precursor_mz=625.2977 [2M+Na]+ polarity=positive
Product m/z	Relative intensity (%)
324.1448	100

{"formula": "C15H19N5O2", "precursor_ion": "C30H38N10NaO4+", "instrument": "Bruker timsTOF Pro 2", "collision_energy": "40 eV", "ccs": "240.7"}
